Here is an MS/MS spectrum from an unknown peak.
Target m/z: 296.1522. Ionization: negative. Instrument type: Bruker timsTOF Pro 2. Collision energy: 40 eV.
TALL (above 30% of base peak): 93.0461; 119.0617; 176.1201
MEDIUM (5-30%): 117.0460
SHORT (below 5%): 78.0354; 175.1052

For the [M-H]- case the neutral comes to 296.1522 + 1.0073 = 297.1595 Da.
Candidate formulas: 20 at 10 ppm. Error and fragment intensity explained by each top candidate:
C16H19N5O +1.7 ppm, 100%
C13H20FN5O2 -2.1 ppm, 100%
C14H24N3O2P -3.8 ppm, 100%
C15H24ClN3O -4.4 ppm, 100%
Equal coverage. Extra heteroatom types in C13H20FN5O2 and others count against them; C16H19N5O stands (+1.7 ppm, RDBE 10).
Fragment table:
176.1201 C10H14N3-, loss of C6H4N2O
119.0617 C7H7N2-, loss of C9H11N3O
117.0460 C7H5N2-, loss of C9H13N3O
93.0461 C5H5N2-, loss of C11H13N3O
Interpreted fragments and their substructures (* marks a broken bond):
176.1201 *N1CCC(Nc2cccnc2)CC1
Answer: 4-[(pyridin-3-yl)amino]-N-(pyridin-4-yl)piperidine-1-carboxamide; C16H19N5O; O=C(Nc1ccncc1)N1CCC(Nc2cccnc2)CC1
